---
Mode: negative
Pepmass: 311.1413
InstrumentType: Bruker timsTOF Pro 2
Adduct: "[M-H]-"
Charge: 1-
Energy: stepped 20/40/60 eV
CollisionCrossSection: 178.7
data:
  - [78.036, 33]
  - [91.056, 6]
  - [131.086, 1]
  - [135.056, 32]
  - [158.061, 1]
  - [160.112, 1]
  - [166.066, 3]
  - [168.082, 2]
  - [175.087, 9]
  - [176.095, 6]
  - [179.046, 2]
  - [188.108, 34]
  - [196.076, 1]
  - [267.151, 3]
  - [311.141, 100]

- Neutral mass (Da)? 312.1474
- Which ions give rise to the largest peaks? 188.108 C12H14NO-, 176.095 C10H12N2O-, 175.087 C10H11N2O-, 135.056 C7H7N2O-, 91.056 C7H7-, 78.036 C5H4N-
- Neutral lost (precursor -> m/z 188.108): C6H5NO2
- From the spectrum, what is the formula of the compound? C18H20N2O3
- Functional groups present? carboxylic acid; amide; benzene ring; pyridine
- Connectivity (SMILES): CCC(Cc1ccccc1)N(C)C(=O)c1ccnc(C(=O)O)c1
- Record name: 4-[methyl(1-phenylbutan-2-yl)carbamoyl]pyridine-2-carboxylic acid
